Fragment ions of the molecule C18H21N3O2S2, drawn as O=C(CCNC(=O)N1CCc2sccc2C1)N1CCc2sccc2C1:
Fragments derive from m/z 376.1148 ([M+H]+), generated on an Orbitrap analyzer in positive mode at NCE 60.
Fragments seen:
97.010 : 6 C5H5S+
111.026 : 69 C6H7S+
123.026 : 100 C7H7S+
140.053 : 75 C7H10NS+
148.021 : 9 C8H6NS+
164.053 : 14 C9H10NS+
166.032 : 99 C8H8NOS+
194.063 : 18 C10H12NOS+
